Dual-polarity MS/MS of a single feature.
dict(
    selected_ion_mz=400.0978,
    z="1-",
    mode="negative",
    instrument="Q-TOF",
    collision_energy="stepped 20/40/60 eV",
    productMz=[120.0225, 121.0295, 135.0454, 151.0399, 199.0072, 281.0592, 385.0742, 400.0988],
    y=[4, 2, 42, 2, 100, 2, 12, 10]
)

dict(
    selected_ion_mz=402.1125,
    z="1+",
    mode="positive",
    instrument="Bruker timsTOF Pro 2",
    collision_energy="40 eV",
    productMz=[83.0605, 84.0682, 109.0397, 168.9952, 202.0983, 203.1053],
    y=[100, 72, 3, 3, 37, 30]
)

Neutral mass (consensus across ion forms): 401.1051 from 400.0978 as [M-H]-, 401.1052 from 402.1125 as [M+H]+
FORMULA: C19H19N3O5S
FRAGMENTS: from the [M+H]+ precursor, 202.0983 C11H12N3O+; 109.0397 C5H5N2O+; 84.0682 C4H8N2+; 83.0605 C4H7N2+
NAME: methyl 3-[(1,5-dimethyl-3-oxo-2-phenyl-2,3-dihydro-1H-pyrazol-4-yl)sulfamoyl]benzoate
SMILES: COC(=O)c1cccc(S(=O)(=O)Nc2c(C)n(C)n(-c3ccccc3)c2=O)c1
